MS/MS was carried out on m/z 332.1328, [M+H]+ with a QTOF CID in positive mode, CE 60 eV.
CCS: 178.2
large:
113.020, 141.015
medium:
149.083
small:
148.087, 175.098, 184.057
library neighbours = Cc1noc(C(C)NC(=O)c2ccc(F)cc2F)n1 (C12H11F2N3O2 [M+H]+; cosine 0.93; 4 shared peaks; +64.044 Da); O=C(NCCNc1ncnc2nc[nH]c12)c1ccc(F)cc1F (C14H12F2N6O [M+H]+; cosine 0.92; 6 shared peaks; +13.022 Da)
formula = C16H15F2N5O
fragments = 175.098 C9H11N4+, 149.083 C7H9N4+, 141.015 C7H3F2O+, 113.020 C6H3F2+
smiles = Cc1nnc(NCCNC(=O)c2ccc(F)cc2F)c(C#N)c1C
name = N-{2-[(4-cyano-5,6-dimethylpyridazin-3-yl)amino]ethyl}-2,4-difluorobenzamide
